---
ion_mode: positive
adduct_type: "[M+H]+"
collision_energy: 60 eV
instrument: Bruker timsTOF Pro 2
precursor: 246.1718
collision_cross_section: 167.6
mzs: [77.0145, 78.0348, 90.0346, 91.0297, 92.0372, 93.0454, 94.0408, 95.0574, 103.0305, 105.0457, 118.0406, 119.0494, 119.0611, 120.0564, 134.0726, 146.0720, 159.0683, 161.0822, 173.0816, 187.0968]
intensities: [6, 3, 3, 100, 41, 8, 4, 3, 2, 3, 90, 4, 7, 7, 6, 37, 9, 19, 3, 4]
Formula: C13H19N5
Smiles: n1c(C#N)cc(N2CCN(C(C)C)CC2)nc1C
